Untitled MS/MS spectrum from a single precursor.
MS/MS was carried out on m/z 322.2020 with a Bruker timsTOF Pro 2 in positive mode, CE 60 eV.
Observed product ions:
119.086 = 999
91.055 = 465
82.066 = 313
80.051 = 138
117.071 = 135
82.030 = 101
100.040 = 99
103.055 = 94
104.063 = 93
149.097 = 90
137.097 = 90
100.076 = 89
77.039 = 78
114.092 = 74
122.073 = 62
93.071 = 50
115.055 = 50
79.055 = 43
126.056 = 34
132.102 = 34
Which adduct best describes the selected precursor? [M+H]+. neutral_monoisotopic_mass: 321.1940. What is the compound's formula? C18H27NO4. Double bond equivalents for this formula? 6. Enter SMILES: COC1CC(CO)N(C(=O)CCOc2cc(C)cc(C)c2C)C1.
